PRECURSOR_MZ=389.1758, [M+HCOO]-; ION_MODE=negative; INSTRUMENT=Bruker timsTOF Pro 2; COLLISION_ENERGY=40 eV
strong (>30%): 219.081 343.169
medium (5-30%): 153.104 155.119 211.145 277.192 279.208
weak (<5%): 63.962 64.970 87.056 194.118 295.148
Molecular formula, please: C16H28N2O4S. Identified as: 2-(2-cyclohexylacetamido)-N-[(1,1-dioxo-1lambda6-thiolan-3-yl)methyl]propanamide. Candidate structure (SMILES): CC(NC(=O)CC1CCCCC1)C(=O)NCC1CCS(=O)(=O)C1.
